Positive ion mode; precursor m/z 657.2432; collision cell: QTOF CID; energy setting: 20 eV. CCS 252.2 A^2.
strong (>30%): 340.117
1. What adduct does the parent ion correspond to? [2M+Na]+
2. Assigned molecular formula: C17H19NO5
